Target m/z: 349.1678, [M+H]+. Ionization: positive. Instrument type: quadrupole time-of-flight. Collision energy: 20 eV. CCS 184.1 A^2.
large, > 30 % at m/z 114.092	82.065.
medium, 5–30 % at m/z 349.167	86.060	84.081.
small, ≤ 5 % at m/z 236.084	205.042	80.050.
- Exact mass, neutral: 348.1598
- Assigned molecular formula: C17H21FN4O3
- Annotate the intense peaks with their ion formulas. 114.092 C6H12NO+, 86.060 C4H8NO+, 82.065 C5H8N+
- Putative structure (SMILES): CON1CCC(N(C)C(=O)c2nn(-c3ccc(F)cc3)cc2O)CC1
